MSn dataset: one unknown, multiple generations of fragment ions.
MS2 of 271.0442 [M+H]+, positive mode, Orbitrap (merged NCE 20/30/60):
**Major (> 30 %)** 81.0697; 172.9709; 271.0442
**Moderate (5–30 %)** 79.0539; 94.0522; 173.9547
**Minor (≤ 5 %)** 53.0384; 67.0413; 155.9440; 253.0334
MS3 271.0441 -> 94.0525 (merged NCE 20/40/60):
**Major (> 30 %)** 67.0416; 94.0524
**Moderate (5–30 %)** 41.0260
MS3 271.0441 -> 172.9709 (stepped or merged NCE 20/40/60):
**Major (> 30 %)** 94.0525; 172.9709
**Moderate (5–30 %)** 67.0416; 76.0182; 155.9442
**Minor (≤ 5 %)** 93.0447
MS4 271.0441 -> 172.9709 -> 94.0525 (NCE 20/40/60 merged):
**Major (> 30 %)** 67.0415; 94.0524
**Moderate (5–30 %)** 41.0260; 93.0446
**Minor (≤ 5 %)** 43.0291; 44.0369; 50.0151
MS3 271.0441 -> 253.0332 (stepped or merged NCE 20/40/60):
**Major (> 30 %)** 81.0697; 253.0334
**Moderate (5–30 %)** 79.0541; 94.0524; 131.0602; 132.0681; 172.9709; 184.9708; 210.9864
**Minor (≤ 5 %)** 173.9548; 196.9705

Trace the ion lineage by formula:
C11H16BrN2O+ -(C6H10BrO)-> C5H6N2+
C11H16BrN2O+ -(C6H10O)-> C5H6BrN2+ -(Br)-> C5H6N2+
C11H16BrN2O+ -(H2O)-> C11H14BrN2+
Question: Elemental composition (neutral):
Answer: C11H15BrN2O
Question: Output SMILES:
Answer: OC1CCC(Nc2ccc(Br)cn2)CC1
Question: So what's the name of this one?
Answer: (1r,4r)-4-((5-bromopyridin-2-yl)amino)cyclohexanol
